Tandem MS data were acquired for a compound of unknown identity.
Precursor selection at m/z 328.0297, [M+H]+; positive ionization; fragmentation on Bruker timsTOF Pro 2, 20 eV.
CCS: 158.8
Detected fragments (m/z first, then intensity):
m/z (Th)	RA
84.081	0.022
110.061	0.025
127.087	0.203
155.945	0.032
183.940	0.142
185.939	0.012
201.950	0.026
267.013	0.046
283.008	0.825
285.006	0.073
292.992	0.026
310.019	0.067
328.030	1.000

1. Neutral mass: 327.0219
2. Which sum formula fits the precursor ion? C12H15BrN3O3+
3. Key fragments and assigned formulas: 310.019 C12H13BrN3O2+, 283.008 C11H12BrN2O2+, 267.013 C11H12BrN2O+, 183.940 C6H3BrNO+, 127.087 C6H11N2O+
4. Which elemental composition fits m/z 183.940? C6H3BrNO+
5. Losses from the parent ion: H2O (water) to 310.019, CH3NO (formamide (or NH3 + CO)) to 283.008
6. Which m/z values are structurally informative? 84.081 = tetrahydropyridinium (piperidine type)
7. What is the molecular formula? C12H14BrN3O3
8. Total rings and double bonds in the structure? 7
9. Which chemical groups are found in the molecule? amide, alcohol, pyridine, piperidine, aryl bromide
10. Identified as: 1-(3-bromopyridine-2-carbonyl)-3-hydroxypiperidine-3-carboxamide
11. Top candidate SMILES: NC(=O)C1(O)CCCN(C(=O)c2ncccc2Br)C1
